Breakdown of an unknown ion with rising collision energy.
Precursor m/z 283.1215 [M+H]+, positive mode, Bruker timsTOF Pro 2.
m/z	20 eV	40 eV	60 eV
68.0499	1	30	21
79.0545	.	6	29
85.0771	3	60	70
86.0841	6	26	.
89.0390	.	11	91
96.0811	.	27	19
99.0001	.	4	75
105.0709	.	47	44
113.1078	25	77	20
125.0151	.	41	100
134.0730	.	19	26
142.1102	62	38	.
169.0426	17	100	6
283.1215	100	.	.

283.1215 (C14H20ClN2O2+) dominates at low energy and 125.0151 (C7H6Cl+) at high energy.
FRAGMENTS	169.0426 C9H10ClO+, 142.1102 C7H14N2O+, 125.0151 C7H6Cl+, 113.1078 C6H13N2+, 105.0709 C8H9+, 99.0001 C5H4Cl+, 96.0811 C6H10N+, 89.0390 C7H5+
FORMULA	C14H19ClN2O2
SMILES	Cc1ccc(Cl)c(OC(C)C(=O)N2CCC(N)C2)c1
